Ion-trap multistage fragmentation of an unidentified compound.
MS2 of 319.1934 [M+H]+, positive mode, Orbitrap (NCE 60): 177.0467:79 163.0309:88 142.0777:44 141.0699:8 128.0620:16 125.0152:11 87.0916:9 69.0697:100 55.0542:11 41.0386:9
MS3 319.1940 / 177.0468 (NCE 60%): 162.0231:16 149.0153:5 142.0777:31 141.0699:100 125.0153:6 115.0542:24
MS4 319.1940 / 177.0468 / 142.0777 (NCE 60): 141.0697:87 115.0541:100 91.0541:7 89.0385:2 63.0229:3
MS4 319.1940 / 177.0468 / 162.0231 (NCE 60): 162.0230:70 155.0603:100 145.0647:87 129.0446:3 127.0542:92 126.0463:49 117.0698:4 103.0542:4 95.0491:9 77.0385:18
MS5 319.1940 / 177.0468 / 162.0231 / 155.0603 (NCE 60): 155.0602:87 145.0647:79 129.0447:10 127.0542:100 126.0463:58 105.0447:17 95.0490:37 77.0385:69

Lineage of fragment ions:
C19H28ClN2+, minus C8H18N2 gives C11H10Cl+, minus Cl gives C11H10+
C19H28ClN2+, minus C8H18N2 gives C11H10Cl+, minus CH3 gives C10H7Cl+
Formula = C19H27ClN2
Smiles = CC1(C)CCC(CN2CCNCC2)=C(c2ccc(Cl)cc2)C1
